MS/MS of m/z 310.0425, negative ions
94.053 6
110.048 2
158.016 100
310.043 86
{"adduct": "[M-H]-", "formula": "C13H14ClN3O2S", "fragments": "94.053 C5H6N2-", "smiles": "c1(C)n[nH]c(C)c1S(=O)(=O)N1CCc2cc(Cl)ccc21", "instrument": "Bruker timsTOF Pro 2", "collision_energy": "20 eV", "ccs": "165.3"}
